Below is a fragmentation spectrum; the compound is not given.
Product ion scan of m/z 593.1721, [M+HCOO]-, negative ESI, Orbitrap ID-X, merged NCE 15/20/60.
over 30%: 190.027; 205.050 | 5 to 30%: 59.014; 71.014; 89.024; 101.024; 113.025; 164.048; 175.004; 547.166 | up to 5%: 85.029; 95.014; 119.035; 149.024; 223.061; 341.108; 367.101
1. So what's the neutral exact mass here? 548.1741
2. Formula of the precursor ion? C24H33O17-
3. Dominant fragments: 547.166 C23H31O15-, 205.050 C11H9O4-, 190.027 C10H6O4-, 164.048 C9H8O3-, 101.024 C4H5O3-, 89.024 C3H5O3-, 71.014 C3H3O2-, 59.014 C2H3O2-
4. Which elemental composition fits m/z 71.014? C3H3O2-
5. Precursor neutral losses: CH2O2 (formic acid from the adduct) to 547.166
6. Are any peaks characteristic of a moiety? 113.025 = hexuronic-acid or hexose ring fragment, 59.014 = acetate or sugar cross-ring ion
7. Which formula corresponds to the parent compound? C23H32O15
8. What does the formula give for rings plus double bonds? 8
9. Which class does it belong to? Hydroxycinnamic acids and derivatives
10. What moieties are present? ester, phenol, alcohol, methoxy, glycoside, benzene ring
11. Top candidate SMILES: COc1cc(C=CC(=O)OC2C(O)C(CO)OC2(CO)OC2OC(CO)C(O)C(O)C2O)cc(OC)c1O
12. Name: Sibiricose A6
